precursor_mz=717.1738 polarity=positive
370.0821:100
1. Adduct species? [2M+Na]+
2. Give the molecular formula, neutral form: C16H14FN3O5
3. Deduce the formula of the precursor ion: C32H28F2N6NaO10+
4. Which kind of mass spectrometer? Bruker timsTOF Pro 2
5. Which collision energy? 20 eV
6. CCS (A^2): 240.1
